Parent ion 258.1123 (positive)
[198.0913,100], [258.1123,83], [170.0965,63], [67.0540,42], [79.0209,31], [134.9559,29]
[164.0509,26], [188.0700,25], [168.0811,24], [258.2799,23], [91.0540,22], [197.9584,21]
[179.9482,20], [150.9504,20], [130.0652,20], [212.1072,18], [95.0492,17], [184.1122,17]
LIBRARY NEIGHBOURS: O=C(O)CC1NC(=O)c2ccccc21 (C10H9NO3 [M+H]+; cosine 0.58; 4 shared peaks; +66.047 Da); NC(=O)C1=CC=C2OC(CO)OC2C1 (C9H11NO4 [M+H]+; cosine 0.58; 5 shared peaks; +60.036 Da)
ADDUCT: [M+H-H2O]+
FORMULA: C15H17NO4
CLASS: Organic acids and derivatives > Carboxylic acids and derivatives > Amino acids, peptides, and analogues
SMILES: C(C(=O)O)C(C=CC=CCO)Nc1ccc(C=O)cc1
INSTRUMENT: Orbitrap ID-X
COLLISION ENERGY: merged NCE 20/30/60
